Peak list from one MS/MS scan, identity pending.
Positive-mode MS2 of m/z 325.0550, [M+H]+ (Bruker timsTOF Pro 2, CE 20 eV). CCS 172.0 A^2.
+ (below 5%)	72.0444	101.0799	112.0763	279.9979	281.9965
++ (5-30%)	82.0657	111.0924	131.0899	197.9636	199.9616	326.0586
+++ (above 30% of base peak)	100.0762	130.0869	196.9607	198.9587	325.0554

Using [M+H]+, the arithmetic 325.0550 - 1.0073 gives 324.0477 Da for M.
Allowing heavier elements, C14H17BrN2O2 fits at +1.2 ppm (RDBE 7).
Fragment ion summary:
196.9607 C8H6BrO+, loss of C6H12N2O
112.0763 C6H10NO+, loss of C8H8BrNO
111.0924 C6H11N2+, loss of C8H7BrO2
100.0762 C5H10NO+, loss of C9H8BrNO
82.0657 C5H8N+, loss of C9H10BrNO2
72.0444 C3H6NO+, loss of C11H12BrNO
Annotation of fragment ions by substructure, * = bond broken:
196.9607 *C(=O)c1cc(C)cc(Br)c1
112.0763 *CC(C*)C(=O)NCC
72.0444 *C(=O)NCC
Result: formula C14H17BrN2O2, SMILES CCNC(=O)C1CN(C(=O)c2cc(C)cc(Br)c2)C1
